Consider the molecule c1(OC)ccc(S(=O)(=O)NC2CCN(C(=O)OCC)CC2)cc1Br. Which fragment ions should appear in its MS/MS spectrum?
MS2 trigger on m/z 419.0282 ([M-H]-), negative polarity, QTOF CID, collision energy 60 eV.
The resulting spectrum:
78.920 100
169.937 10
185.931 9
196.961 8
223.973 4
171.950 2
